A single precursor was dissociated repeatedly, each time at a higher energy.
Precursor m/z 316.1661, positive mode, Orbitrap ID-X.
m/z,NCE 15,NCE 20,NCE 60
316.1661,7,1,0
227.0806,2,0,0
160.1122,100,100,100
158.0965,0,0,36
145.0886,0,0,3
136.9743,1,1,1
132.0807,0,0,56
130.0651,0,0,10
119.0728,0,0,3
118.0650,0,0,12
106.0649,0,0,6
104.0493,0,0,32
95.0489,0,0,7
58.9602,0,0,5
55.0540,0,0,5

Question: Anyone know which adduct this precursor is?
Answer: [M+H]+
Question: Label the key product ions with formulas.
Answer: 160.1122 C11H14N+; 158.0965 C11H12N+; 132.0807 C9H10N+; 130.0651 C9H8N+; 118.0650 C8H8N+; 104.0493 C7H6N+
Question: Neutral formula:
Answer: C17H21N3O3
Question: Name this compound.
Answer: 2-{[methyl(1-phenylpiperidin-3-yl)amino]methyl}-1,3-oxazole-4-carboxylic acid
Question: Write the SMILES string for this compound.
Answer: CN(Cc1nc(C(=O)O)co1)C1CCCN(c2ccccc2)C1
